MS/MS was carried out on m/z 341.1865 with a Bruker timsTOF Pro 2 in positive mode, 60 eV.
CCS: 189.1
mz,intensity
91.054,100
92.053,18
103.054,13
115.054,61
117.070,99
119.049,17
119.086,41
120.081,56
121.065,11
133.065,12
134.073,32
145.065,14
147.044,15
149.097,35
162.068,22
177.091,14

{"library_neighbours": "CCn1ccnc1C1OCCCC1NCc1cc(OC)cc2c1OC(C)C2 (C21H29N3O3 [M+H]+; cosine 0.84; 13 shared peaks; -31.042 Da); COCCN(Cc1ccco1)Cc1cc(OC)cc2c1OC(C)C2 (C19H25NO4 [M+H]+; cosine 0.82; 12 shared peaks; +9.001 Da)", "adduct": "[M+H]+", "neutral_mass": "340.1787", "candidate_formulas": "C20H24N2O3 (+1.6 ppm), C11H29N6O2PS (-5.3 ppm), C17H28N2O3S (-8.3 ppm); 42 CHNOPSFCl formulas within 10 ppm", "formula": "C20H24N2O3", "fragments": "162.068 C10H10O2+; 149.097 C10H13O+; 134.073 C9H10O+; 120.081 C8H10N+; 119.086 C9H11+; 117.070 C9H9+; 115.054 C9H7+; 91.054 C7H7+", "diagnostic_ions": "91.054 = benzyl/tropylium", "smiles": "c1cccc(CCCC(=O)NC2CCOc3c(OC)cc(C)cc32)n1"}
